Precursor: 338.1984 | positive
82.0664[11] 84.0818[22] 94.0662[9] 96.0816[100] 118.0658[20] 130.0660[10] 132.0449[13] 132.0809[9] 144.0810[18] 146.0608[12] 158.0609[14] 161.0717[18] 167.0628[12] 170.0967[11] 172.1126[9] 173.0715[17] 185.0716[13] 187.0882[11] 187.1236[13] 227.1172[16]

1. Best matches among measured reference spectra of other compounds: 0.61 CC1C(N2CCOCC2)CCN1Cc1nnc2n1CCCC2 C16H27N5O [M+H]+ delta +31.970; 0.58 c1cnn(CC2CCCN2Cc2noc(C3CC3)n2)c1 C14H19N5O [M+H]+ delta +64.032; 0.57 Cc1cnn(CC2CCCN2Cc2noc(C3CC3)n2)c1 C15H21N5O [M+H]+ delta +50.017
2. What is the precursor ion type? [M+H]+
3. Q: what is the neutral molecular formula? C19H23N5O
4. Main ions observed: 173.0715 C10H9N2O+; 144.0810 C10H10N+; 118.0658 C8H8N+; 96.0816 C6H10N+; 84.0818 C5H10N+
5. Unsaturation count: 11
6. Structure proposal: O=C(c1cn(CC2CC2)nn1)N1CC2CCCN2Cc2ccccc21
7. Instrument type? Bruker timsTOF Pro 2
8. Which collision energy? 40 eV
9. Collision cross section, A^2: 181.7
